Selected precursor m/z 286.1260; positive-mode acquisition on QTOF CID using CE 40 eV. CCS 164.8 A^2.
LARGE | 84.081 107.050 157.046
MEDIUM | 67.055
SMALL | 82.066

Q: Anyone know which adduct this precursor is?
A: [M+H]+
Q: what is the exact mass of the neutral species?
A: 285.1176
Q: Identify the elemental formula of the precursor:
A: C14H18F2NO3+
Q: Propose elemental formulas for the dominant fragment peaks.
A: 157.046 C8H7F2O+; 107.050 C7H7O+; 84.081 C5H10N+
Q: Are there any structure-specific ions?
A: 107.050 = hydroxybenzyl
Q: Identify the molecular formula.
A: C14H17F2NO3
Q: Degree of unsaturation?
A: 6
Q: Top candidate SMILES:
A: O=C(Cc1ccc(OC(F)F)cc1)NCC1(O)CCC1
